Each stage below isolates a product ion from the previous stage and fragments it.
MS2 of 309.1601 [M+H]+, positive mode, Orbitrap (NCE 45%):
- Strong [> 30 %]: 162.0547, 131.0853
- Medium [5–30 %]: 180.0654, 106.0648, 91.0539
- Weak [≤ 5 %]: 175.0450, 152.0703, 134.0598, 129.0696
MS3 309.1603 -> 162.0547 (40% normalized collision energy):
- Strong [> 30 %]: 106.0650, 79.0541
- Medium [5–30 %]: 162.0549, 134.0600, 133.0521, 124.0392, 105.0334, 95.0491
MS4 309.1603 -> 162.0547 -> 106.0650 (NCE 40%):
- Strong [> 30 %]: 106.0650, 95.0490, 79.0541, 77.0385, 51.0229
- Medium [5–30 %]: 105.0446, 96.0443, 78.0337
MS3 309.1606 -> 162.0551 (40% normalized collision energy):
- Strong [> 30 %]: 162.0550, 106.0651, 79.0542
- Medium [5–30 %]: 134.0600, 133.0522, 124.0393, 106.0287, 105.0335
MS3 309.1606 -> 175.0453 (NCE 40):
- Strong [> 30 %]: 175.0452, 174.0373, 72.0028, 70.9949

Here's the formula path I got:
C19H21N2O2+ -(C10H13N)-> C9H8NO2+ -(C2O2)-> C7H8N+
Q: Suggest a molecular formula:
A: C19H20N2O2
Q: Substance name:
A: 8-(3-phenylpyrrolidine-1-carbonyl)-3,4-dihydro-2H-1,4-benzoxazine
Q: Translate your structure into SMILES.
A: O=C(c1cccc2c1OCCN2)N1CCC(c2ccccc2)C1
